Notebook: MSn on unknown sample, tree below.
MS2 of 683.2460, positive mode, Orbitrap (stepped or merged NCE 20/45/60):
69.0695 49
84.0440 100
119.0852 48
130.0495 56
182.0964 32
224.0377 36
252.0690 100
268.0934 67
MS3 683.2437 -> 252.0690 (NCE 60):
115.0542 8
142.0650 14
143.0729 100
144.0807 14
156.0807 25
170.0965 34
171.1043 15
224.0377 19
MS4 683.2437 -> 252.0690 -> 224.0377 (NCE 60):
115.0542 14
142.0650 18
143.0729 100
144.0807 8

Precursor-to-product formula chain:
C35H43N2O8S2+ -(C23H29NO5S)-> C12H14NO3S+ -(C2H4)-> C10H10NO3S+
{"adduct": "[M+H]+", "formula": "C35H42N2O8S2", "smiles": "CCN1C(=CC=CC=CC=CC2=[N+](CCCCCC(=O)O)c3ccc(S(=O)(=O)O)cc3C2(C)C)C(C)(C)c2cc(S(=O)(=O)[O-])ccc21"}
